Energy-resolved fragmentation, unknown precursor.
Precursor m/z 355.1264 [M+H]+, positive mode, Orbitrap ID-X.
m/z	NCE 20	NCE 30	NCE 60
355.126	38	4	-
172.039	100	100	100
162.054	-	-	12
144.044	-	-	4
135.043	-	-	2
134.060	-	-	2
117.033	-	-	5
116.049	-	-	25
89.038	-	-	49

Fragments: 172.039 C10H6NO2+; 116.049 C8H6N+; 89.038 C7H5+
Formula: C17H17F3N2O3
Smiles: O=C(c1ccc(-c2cnco2)cc1)N1CCCC(O)(C(F)(F)F)CC1
